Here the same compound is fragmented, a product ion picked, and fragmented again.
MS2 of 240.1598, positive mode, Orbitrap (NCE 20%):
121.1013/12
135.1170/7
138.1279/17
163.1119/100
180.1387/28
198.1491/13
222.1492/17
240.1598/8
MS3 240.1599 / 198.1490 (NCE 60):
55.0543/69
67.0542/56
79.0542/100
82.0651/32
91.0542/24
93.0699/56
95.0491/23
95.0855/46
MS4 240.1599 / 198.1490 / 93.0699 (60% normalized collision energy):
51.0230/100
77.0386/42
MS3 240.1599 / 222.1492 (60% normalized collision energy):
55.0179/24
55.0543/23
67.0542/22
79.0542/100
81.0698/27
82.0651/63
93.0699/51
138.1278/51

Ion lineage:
C13H22NO3+, minus C2H2O gives C11H20NO2+, minus C4H11NO2 gives C7H9+
C13H22NO3+, minus H2O gives C13H20NO2+
Adduct	[M+H]+
Formula	C13H21NO3
Name	(5E,7E)-3-acetamidoundeca-5,7-dienoic acid
Smiles	CCCC=CC=CCC(CC(=O)O)NC(C)=O
